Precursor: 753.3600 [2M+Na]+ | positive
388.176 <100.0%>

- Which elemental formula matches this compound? C20H23N5O2
- Which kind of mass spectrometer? Bruker timsTOF Pro 2
- CE: 60 eV
- CCS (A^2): 258.3
